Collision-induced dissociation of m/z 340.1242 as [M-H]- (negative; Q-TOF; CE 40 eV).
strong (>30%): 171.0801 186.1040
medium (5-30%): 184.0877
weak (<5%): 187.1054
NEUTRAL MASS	341.1310
FORMULA	C17H19N5OS
SMILES	Cc1csc(CNC(=O)Nc2cc(-c3ccccc3C)nn2C)n1
